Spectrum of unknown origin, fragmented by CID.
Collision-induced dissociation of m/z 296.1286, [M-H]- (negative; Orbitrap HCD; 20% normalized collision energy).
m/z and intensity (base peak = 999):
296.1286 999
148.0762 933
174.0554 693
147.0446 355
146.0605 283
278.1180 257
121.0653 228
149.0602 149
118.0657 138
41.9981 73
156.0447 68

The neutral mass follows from [M-H]- as 296.1286 + 1.0073 = 297.1359 Da.
Within 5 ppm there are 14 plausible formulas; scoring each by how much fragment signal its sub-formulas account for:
C8H17F2N7O3 -0.7 ppm, 88%
C12H20N5O2P +1.4 ppm, 92%
C18H19NO3 -2.1 ppm, 100%
C11H16FN7O2 +3.1 ppm, 92%
C11H19N7OS -4.4 ppm, 62%
Highest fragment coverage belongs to C18H19NO3, which deviates by -2.1 ppm and has RDBE 10.
Formulas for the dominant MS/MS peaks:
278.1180 C18H16NO2-, loss of water (H2O)
174.0554 C10H8NO2-, loss of C8H10O
149.0602 C9H9O2-, loss of C9H9NO
148.0762 C9H10NO-, loss of C9H8O2
147.0446 C9H7O2-, loss of C9H11NO
146.0605 C9H8NO-, loss of C9H10O2
121.0653 C8H9O-, loss of C10H9NO2
118.0657 C8H8N-, loss of C10H10O3
41.9981 CNO-, loss of C17H18O2; cyanate
Correct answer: COc1cccc(CC(=O)NC2c3ccccc3CC2O)c1 with formula C18H19NO3
